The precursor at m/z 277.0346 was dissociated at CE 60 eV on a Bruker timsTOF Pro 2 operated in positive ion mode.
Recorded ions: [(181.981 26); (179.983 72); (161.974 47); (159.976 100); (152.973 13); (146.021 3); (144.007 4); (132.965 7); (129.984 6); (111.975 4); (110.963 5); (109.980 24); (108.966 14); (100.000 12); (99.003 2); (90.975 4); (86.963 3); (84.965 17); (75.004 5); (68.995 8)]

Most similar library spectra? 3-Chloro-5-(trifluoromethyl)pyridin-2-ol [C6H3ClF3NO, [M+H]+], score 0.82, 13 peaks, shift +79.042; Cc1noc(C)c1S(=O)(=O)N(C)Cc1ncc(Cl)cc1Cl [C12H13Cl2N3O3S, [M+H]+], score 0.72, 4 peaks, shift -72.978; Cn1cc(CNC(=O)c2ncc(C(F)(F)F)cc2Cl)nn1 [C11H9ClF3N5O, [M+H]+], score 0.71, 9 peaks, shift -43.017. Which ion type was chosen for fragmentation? [M+H-CH3OH]+. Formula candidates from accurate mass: C12H12ClF3N2O2 (-1.3 ppm), C13H15F3OS2 (+6.2 ppm), C8H14F2O10 (-6.4 ppm); 74 CHNOPSFCl formulas within 10 ppm. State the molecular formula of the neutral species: C12H12ClF3N2O2. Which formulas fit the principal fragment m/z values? 179.983 C6H2ClF3N+, 159.976 C6HClF2N+, 146.021 C6H3F3N+, 144.007 C6HF3N+, 68.995 CF3+. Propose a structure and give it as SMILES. COC1(C)CC1NC(=O)c1ncc(C(F)(F)F)cc1Cl.
